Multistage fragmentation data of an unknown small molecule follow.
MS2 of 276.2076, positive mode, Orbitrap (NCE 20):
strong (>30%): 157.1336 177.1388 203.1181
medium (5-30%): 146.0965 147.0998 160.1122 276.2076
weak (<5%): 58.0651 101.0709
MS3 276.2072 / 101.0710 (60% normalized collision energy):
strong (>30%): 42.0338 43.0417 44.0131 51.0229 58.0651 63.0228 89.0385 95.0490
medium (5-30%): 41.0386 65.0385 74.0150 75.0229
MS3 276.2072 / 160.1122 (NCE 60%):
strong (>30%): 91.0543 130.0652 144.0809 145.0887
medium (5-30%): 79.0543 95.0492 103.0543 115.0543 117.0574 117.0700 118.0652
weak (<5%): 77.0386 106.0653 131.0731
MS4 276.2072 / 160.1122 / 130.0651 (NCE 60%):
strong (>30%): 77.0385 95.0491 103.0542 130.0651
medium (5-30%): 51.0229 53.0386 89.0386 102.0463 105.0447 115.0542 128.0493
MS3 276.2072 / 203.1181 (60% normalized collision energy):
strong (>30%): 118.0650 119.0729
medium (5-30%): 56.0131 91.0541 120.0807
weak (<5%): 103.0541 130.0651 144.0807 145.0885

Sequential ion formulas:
C16H26N3O+, minus C12H17N gives C4H9N2O+
C16H26N3O+, minus C5H12N2O gives C11H14N+, minus C2H6 gives C9H8N+
C16H26N3O+, minus C4H11N gives C12H15N2O+
Question: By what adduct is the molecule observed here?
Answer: [M+H]+
Question: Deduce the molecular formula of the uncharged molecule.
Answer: C16H25N3O
Question: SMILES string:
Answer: CCC(C)NC(=O)NCC(C)N1CCc2ccccc21
